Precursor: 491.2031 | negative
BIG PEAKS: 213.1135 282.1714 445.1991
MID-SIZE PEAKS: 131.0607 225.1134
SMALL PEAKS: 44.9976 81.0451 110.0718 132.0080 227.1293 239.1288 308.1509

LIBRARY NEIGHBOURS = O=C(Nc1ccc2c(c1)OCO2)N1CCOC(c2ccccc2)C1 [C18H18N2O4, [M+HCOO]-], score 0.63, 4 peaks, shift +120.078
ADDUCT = [M+HCOO]-
CANDIDATE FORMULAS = C19H34F4N2OS2 (+0.1 ppm), C18H39ClN2O4S2 (+2.1 ppm), C35H26 (+3.2 ppm), C24H26N6O3 (-3.9 ppm); 84 CHNOPSFCl formulas within 5 ppm
FORMULA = C24H26N6O3
FRAGMENTS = 445.1991 C24H25N6O3-; 131.0607 C8H7N2-
NAME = N-(2H-1,3-BENZODIOXOL-5-YL)-4-{6-METHYL-2-[(4-METHYLPHENYL)AMINO]PYRIMIDIN-4-YL}PIPERAZINE-1-CARBOXAMIDE
SMILES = Cc1ccc(Nc2nc(C)cc(N3CCN(C(=O)Nc4ccc5c(c4)OCO5)CC3)n2)cc1
INSTRUMENT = Orbitrap ID-X
COLLISION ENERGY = NCE 15/20/60 merged
